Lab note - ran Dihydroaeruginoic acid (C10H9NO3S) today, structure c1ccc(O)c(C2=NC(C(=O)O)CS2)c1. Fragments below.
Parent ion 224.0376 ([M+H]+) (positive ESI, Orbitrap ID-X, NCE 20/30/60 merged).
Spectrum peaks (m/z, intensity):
m/z (Th)	57.9869	58.9947	65.0382	86.9897	92.0491	105.0003	120.0442	150.0368	178.0320	224.0375
Abund	3	84	3	8	10	6	88	8	57	100
ann	C2H2S+	C2H3S+	C5H5+	C3H3OS+	C6H6N+	C3H5O2S+	C7H6NO+	C8H8NS+	C9H8NOS+	C10H10NO3S+
